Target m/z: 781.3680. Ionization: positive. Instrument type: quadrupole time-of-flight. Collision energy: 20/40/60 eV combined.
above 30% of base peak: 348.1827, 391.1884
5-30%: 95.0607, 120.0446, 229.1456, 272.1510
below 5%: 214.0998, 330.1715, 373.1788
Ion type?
[2M+H]+
Q: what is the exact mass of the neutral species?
390.1804
Which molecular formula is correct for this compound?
C21H22N6O2
Annotated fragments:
391.1884 C21H23N6O2+; 348.1827 C20H22N5O+; 330.1715 C20H20N5+; 120.0446 C7H6NO+; 95.0607 C5H7N2+
Suggested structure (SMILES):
N(Cc1nccn1C)c1ccc(C(=O)Nc2ccc3c(c2)N(C(N)=O)CC3)cc1
